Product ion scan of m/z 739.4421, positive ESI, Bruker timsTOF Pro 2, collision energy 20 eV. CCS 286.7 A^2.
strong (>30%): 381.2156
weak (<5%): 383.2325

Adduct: [2M+Na]+
Neutral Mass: 358.2256
Formula: C21H30N2O3
